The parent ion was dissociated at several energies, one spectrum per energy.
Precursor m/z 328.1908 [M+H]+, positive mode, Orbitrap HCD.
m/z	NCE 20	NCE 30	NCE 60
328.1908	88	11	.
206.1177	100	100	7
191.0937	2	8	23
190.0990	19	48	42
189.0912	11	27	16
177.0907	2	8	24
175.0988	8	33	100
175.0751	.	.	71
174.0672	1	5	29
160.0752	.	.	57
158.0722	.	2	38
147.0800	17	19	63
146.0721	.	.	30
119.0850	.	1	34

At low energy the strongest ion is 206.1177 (C12H16NO2+), but at high energy 175.0988 (C11H13NO+) outgrows it.
Chemical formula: C20H25NO3
Give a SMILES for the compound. CCc1ccc(OCC2NCCc3cc(OC)c(OC)cc32)cc1
